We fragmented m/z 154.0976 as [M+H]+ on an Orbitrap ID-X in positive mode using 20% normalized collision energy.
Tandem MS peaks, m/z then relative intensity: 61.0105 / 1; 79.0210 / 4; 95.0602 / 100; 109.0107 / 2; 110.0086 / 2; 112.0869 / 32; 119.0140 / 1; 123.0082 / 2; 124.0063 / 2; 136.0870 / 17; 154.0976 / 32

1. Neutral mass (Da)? 153.0902
2. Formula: C7H11N3O
3. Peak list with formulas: 136.0870 C7H10N3+, 112.0869 C5H10N3+, 95.0602 C5H7N2+
4. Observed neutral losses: H2O (water) to 136.0870; C2H2O (ketene) to 112.0869
5. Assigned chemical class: Organic acids and derivatives > Carboxylic acids and derivatives > Carboxylic acid derivatives
6. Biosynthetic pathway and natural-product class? Alkaloids / Histidine alkaloids / Imidazole alkaloids
7. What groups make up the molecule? amide; imidazole
8. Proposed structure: CC(=O)NCCc1cnc[nH]1
9. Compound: N-Acetylhistamine
10. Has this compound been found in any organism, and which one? Spinacia oleracea, Caenorhabditis elegans
